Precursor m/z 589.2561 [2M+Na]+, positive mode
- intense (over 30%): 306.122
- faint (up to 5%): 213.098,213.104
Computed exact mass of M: 283.1321. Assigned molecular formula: C16H17N3O2. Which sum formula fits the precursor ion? C32H34N6NaO4+. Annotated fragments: 306.122 C16H17N3NaO2+. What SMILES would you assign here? COCCn1ccc2cc(NC(=O)c3ccc[nH]3)ccc21. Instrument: Bruker timsTOF Pro 2. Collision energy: 40 eV. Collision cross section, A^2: 232.2.
